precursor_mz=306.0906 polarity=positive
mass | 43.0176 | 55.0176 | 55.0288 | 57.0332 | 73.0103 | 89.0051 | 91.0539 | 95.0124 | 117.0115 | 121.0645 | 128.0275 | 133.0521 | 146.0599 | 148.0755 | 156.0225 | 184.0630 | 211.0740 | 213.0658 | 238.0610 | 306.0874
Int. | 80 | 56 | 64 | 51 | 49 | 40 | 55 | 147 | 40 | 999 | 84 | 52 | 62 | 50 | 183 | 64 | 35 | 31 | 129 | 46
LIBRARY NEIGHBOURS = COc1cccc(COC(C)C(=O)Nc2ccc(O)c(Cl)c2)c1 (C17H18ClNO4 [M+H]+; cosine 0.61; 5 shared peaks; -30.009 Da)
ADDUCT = [M+H]+
CANDIDATE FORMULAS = C14H15N3O3S (-0.3 ppm), C12H17F2N3S2 (+0.4 ppm), C12H17FNO5P (+1.6 ppm), C14H12F5NO (-1.9 ppm), C16H16ClNO3 (+4.8 ppm); 28 CHNOPSFCl formulas within 5 ppm
FORMULA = C14H15N3O3S
FRAGMENTS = 156.0225 C5H6N3OS+; 128.0275 C4H6N3S+; 121.0645 C8H9O+; 91.0539 C7H7+; 73.0103 C3H5S+; 57.0332 C3H5O+; 55.0176 C3H3O+; 43.0176 C2H3O+
DIAGNOSTIC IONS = 121.0645 = methoxybenzyl, 91.0539 = benzyl/tropylium
GROUPS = ketone, methoxy, thioether, benzene ring
SMILES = c1(=O)nc(SCC(C)=O)[nH]nc1Cc1ccc(OC)cc1
INSTRUMENT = Orbitrap ID-X
COLLISION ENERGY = NCE 60%
